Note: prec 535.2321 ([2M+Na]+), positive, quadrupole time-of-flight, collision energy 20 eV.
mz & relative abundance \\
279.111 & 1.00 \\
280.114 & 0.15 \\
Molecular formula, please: C15H16N2O2
